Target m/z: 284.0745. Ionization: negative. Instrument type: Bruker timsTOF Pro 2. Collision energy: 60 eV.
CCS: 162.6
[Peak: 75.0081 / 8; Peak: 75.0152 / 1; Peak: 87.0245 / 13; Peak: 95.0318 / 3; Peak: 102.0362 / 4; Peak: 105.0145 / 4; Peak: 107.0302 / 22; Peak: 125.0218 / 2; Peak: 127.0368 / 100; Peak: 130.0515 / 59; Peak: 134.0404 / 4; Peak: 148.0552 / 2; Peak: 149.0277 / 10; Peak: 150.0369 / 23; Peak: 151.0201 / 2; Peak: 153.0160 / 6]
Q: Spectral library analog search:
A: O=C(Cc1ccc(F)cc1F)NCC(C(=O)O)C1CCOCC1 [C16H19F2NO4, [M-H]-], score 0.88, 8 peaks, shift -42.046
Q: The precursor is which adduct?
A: [M-H]-
Q: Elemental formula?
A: C13H13F2NO4
Q: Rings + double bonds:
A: 7
Q: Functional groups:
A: carboxylic acid, amide, benzene ring, aryl fluoride
Q: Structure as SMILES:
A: O=C(Cc1c(F)cccc1F)NC1CCOC1C(=O)O
